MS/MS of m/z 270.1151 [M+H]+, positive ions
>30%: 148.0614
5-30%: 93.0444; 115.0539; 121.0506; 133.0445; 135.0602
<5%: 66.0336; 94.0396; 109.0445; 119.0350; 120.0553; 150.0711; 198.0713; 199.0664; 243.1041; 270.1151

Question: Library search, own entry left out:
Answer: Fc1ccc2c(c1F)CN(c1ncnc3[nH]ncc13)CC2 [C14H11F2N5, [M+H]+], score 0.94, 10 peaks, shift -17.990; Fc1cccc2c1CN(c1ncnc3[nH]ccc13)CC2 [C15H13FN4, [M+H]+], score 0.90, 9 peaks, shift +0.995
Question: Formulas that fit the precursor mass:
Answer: C8H20ClN5OS (+0.4 ppm), C14H12FN5 (+0.6 ppm), C7H20N5O2PS (+1.1 ppm), C10H17F2NO5 (+1.3 ppm), C11H13F2N5O (-3.7 ppm); 7 CHNOPSFCl formulas within 5 ppm
Question: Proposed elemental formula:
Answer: C14H12FN5
Question: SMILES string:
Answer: c1ccc2c(c1F)CN(c1ncnc3[nH]ncc13)CC2
Question: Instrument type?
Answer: Orbitrap ID-X
Question: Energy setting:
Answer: 60% (normalized)
